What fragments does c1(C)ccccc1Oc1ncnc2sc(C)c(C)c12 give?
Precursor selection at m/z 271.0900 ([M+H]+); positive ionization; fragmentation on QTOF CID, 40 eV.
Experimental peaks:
(65.039,4) (82.065,3) (91.054,28) (92.050,13) (93.057,11) (99.026,18) (109.011,2) (118.066,20) (126.038,61) (128.034,3) (154.033,100) (156.029,6) (181.044,8) (271.090,3)
Collision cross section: 162.0
